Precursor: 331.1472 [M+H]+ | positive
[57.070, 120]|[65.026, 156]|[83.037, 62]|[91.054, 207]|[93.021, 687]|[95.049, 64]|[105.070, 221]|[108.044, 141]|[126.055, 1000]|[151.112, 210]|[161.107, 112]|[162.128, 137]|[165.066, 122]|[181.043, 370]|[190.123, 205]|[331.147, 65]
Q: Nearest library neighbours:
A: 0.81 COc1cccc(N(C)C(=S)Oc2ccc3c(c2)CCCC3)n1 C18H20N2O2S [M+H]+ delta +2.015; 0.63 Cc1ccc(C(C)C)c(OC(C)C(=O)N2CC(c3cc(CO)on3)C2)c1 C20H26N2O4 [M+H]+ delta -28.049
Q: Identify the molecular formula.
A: C18H22N2O2S
Q: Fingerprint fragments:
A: 57.070 = butyl cation
Q: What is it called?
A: Pyributicarb
Q: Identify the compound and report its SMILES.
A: COc1cccc(N(C)C(=S)Oc2cccc(C(C)(C)C)c2)n1
Q: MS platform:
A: Orbitrap ID-X, MSn scans merged into one pseudo-MS2
Q: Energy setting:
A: merged NCE 20/30/40/60
